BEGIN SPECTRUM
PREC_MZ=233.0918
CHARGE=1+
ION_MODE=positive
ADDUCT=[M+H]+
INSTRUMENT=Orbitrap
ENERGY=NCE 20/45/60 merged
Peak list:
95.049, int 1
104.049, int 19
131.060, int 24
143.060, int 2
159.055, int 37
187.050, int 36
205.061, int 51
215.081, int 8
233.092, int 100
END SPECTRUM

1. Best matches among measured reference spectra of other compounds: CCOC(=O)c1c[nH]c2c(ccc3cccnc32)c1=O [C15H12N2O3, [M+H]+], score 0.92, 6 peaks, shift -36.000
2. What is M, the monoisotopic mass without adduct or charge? 232.0848
3. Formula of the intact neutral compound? C12H12N2O3
4. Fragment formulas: 205.061 C10H9N2O3+, 187.050 C10H7N2O2+, 159.055 C9H7N2O+
5. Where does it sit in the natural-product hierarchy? Alkaloids; Nicotinic acid alkaloids; Pyridine alkaloids
6. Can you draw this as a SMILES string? CCn1cc(C(=O)O)c(=O)c2ccc(C)nc21
7. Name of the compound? nalidixic acid
